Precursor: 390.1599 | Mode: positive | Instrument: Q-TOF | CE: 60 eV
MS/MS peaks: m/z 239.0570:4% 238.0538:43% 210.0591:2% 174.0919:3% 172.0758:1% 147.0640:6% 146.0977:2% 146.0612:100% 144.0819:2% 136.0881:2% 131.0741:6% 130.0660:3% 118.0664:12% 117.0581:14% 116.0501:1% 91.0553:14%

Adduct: [M+H]+
Formula: C18H23N5O3S
Smiles: C1CCn2c(nnc2CNC(=O)c2ccc(N3CCCS3(=O)=O)cc2C)C1
